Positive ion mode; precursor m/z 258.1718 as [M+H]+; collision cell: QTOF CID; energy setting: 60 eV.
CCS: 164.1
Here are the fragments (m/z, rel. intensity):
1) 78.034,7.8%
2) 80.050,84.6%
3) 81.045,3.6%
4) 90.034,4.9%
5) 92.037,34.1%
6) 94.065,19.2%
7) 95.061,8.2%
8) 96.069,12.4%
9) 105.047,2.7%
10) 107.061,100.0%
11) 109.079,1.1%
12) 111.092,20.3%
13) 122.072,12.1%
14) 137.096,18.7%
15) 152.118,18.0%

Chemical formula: C14H19N5. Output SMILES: CCc1cc(N(C)Cc2ccc(N)nc2)nc(C)n1.
